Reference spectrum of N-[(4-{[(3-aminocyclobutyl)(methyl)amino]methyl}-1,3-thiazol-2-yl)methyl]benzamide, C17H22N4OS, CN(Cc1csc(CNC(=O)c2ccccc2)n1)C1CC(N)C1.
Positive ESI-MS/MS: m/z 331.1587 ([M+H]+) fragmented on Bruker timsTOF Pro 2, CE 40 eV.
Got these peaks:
231.060	301
134.061	158
105.034	999
98.006	71
77.039	43
70.065	67
Ion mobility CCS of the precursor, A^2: 176.6
